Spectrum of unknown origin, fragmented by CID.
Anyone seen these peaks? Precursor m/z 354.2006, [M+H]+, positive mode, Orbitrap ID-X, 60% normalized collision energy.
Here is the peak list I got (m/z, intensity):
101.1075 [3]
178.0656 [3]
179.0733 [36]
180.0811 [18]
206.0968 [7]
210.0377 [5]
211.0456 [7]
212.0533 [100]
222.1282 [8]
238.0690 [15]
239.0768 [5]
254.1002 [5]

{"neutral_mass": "353.1926", "precursor_ion": "C21H28N3S+", "fragments": "254.1002 C16H16NS+; 239.0768 C15H13NS+; 238.0690 C15H12NS+; 222.1282 C16H16N+; 212.0533 C13H10NS+; 211.0456 C13H9NS+; 210.0377 C13H8NS+", "formula": "C21H27N3S", "rdbe": "10", "groups": "tertiary amine; benzene ring; pyridine; piperazine", "smiles": "CC(C)c1ccc2c(c1)C(N1CCN(C)CC1)Cc1cccnc1S2"}
